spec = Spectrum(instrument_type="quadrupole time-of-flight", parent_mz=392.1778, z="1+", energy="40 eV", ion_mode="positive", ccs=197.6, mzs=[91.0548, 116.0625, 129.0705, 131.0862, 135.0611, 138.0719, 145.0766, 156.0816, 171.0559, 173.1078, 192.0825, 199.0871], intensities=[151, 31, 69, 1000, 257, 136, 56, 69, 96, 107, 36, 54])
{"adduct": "[M+H]+", "formula": "C23H22FN3O2", "smiles": "CN1C(=O)CC(c2nc(C3CCCc4ccccc43)no2)C1c1ccc(F)cc1"}
